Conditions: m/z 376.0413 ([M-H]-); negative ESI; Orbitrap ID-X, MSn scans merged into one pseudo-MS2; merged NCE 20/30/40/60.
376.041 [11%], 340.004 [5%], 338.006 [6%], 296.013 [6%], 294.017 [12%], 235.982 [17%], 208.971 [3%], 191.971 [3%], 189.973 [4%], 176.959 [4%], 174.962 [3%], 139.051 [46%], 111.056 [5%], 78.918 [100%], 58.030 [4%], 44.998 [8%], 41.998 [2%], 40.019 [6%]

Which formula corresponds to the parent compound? C15H16BrN5O2. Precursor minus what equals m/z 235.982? C6H8N2O2. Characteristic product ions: 78.918 = bromide, 41.998 = cyanate. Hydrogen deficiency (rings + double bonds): 10. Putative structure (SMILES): CN1CCC(NC(=O)Nc2cnn(-c3ccccc3Br)c2)C1=O.
